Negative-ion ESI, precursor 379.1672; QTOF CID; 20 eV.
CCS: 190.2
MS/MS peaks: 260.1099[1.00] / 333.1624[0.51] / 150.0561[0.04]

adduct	[M+HCOO]-
formula	C18H23FN2O3
neutral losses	CH2O2 (formic acid from the adduct) to 333.1624
groups	amide; alcohol; benzene ring; piperidine; aryl fluoride
smiles	CNC(=O)CC1(O)CCCN(C(=O)CC=Cc2ccc(F)cc2)C1
name	2-{1-[4-(4-fluorophenyl)but-3-enoyl]-3-hydroxypiperidin-3-yl}-N-methylacetamide
